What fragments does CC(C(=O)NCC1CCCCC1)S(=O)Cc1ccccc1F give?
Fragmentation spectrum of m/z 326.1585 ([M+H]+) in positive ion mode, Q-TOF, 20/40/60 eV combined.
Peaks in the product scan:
74.060 | 0.121 <C3H8NO+>; 81.070 | 0.094 <C6H9+>; 83.029 | 0.090; 86.060 | 0.034 <C4H8NO+>; 87.068 | 0.048 <C4H9NO+>; 96.094 | 0.026 <C7H12+>; 97.101 | 0.020 <C7H13+>; 109.045 | 1.000 <C7H6F+>; 140.107 | 0.201 <C8H14NO+>; 141.017 | 0.118 <C7H6FS+>; 168.139 | 0.284 <C10H18NO+>; 169.146 | 0.298 <C10H19NO+>; 200.110 | 0.025 <C10H18NOS+>; 326.159 | 0.150 <C17H25FNO2S+>
Collision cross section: 175.9
